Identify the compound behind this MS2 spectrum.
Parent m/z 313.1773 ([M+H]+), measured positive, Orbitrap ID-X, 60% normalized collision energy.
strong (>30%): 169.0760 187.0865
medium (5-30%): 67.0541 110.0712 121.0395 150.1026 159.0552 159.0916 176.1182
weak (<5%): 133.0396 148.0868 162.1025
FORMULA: C16H20N6O
SMILES: C1CC(c2nnc3n2CCC3)CCN1c1ccncc1C(N)=O
